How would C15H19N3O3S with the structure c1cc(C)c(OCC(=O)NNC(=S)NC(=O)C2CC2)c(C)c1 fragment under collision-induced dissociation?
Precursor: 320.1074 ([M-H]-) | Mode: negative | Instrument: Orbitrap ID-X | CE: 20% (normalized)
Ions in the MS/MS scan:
| m/z | rel. int. | ion |
|---|---|---|
| 57.9751 | 285 | CNS- |
| 109.0401 | 179 |  |
| 113.9887 | 118 | C3H2N2OS- |
| 121.0652 | 999 | C8H9O- |
| 141.0121 | 213 | C5H5N2OS- |
| 152.0457 | 45 |  |
| 165.0535 | 659 |  |
| 198.0334 | 440 | C7H8N3O2S- |
| 235.0537 | 188 | C11H11N2O2S- |
| 261.1233 | 56 |  |
| 286.1187 | 843 |  |
| 320.1065 | 455 | C15H18N3O3S- |
